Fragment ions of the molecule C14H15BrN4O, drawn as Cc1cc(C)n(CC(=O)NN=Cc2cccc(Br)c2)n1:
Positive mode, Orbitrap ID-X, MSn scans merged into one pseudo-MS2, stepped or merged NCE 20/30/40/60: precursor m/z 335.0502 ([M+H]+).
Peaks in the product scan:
- 109.0758 | 100 C6H9N2+,
- 335.0502 | 99 C14H16BrN4O+,
- 97.0758 | 59 C5H9N2+,
- 42.0338 | 32 C2H4N+,
- 68.0493 | 21,
- 124.0864 | 18 C6H10N3+,
- 82.0649 | 10,
- 79.0540 | 8 C6H7+
